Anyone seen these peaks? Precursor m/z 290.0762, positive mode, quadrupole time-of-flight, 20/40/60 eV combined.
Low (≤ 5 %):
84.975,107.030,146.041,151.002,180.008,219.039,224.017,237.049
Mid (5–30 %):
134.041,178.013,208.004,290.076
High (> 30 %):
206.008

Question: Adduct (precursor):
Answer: [M+H]+
Question: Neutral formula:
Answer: C14H12FN3OS
Question: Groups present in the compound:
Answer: amide; nitrile; benzene ring; thiazole; aryl fluoride
Question: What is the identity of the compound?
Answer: N-(2-cyanoethyl)-2-(2-fluorophenyl)-N-methyl-1,3-thiazole-4-carboxamide
Question: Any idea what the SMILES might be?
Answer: CN(CCC#N)C(=O)c1csc(-c2ccccc2F)n1
